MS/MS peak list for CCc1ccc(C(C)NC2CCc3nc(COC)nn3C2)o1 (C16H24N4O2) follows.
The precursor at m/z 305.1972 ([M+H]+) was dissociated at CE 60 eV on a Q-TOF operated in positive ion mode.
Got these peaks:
* 67.0546/104
* 68.0494/35
* 77.0391/201
* 78.0339/24
* 79.0545/114
* 80.0500/37
* 81.0700/33
* 91.0546/94
* 93.0702/59
* 95.0495/149
* 95.0606/30
* 95.0866/93
* 105.0705/59
* 107.0494/126
* 108.0572/528
* 110.0713/41
* 121.0652/117
* 123.0809/1000
* 134.0716/64
* 136.0870/75
